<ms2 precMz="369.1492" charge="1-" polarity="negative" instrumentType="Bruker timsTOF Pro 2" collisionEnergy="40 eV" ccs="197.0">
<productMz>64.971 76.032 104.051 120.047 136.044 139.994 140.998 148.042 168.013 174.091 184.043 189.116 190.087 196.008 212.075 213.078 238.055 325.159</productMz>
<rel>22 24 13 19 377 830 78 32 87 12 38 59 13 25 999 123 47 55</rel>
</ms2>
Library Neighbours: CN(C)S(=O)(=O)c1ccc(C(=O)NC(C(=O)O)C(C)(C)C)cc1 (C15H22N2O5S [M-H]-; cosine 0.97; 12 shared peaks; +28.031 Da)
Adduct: [M-H]-
Neutral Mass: 370.1562
Formula: C17H26N2O5S
Precursor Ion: C17H25N2O5S-
Fragments: 212.075 C10H14NO2S-, 139.994 C6H4O2S-, 136.044 C4H10NO2S-
Smiles: CCN(CC)S(=O)(=O)c1ccc(C(=O)NC(C(=O)O)C(C)(C)C)cc1
